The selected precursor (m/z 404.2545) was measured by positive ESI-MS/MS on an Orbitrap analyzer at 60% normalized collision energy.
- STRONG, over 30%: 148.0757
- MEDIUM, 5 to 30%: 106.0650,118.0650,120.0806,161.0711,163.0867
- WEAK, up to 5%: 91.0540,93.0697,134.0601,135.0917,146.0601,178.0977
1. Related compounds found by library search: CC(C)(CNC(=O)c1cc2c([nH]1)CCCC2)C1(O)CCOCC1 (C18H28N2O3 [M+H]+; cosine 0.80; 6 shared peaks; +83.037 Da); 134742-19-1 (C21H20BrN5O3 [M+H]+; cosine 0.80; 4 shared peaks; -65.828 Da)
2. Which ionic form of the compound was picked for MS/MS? [M+H]+
3. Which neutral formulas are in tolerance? C13H35FN7O4P (0.0 ppm), C22H33N3O4 (+0.3 ppm), C15H33N9O2S (-1.4 ppm), C15H30F5N7 (-2.6 ppm), C21H38ClNO4 (-4.2 ppm); 25 CHNOPSFCl formulas within 5 ppm
4. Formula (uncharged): C22H33N3O4
5. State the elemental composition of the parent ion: C22H34N3O4+
6. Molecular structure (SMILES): O=C(CCc1ccc(CNC(C(=O)OC2CCCC2)C2CCCCC2)cn1)NO
7. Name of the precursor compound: HDAC-IN-3
